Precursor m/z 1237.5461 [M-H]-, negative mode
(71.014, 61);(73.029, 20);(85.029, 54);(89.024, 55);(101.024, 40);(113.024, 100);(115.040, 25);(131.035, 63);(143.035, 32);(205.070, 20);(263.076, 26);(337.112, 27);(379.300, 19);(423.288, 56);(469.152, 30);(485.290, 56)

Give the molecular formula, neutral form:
C57H90O29
So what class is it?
Terpene glycosides
Biosynthesis-based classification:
Terpenoids > Triterpenoids
Contained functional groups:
carboxylic acid; ester; alcohol; glycoside
Compound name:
Platyconic acid A
Inferred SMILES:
OC1C(OC2C(OC(=O)C34CCC(C)(C)CC3C3=CCC5C6(C)CC(O)C(OC7OC(CO)C(O)C(O)C7O)C(CO)(C(=O)O)C6CCC5(C)C3(C)CC4O)OCC(O)C2O)OC(C)C(OC2OCC(O)C(OC3OCC(O)(CO)C3O)C2O)C1O
MS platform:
Orbitrap ID-X
Which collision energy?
stepped or merged NCE 20/45/60
